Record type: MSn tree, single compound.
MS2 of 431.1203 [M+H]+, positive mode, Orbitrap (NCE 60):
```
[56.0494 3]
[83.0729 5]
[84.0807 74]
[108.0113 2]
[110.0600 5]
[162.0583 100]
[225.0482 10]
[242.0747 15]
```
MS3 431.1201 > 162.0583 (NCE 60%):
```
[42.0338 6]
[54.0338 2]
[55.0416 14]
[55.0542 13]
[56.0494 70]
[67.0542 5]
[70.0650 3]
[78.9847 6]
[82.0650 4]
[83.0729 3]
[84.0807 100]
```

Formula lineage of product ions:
C20H23N4O3S2+ -(C14H11N3OS)-> C6H12NO2S+
Question: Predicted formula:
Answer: C20H22N4O3S2
Question: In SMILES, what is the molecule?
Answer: CS(=O)(=O)N1CCCCC1C(=O)N(Cc1ccccn1)c1nc2ccccc2s1
